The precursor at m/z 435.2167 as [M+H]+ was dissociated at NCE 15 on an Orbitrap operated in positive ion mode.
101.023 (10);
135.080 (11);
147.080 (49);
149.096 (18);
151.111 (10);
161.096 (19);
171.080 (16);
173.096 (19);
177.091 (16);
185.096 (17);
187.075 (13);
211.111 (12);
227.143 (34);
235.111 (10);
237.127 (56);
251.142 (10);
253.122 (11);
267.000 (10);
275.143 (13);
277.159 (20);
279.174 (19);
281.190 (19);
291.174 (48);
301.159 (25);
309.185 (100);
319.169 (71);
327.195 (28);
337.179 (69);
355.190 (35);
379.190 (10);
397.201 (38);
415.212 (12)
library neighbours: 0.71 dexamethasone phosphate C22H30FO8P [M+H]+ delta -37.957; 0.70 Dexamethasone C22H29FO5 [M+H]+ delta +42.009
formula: C24H31FO6
precursor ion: C24H32FO6+
fragments: 397.201 C24H29O5+, 355.190 C22H27O4+, 337.179 C22H25O3+, 319.169 C22H23O2+, 309.185 C21H25O2+, 237.127 C17H17O+, 227.143 C16H19O+, 147.080 C10H11O+
rdbe: 9
smiles: CC(=O)OCC(=O)C1(O)C(C)CC2C3CCC4=CC(=O)C=CC4(C)C3(F)C(O)CC21C
name: Dexamethasone acetate
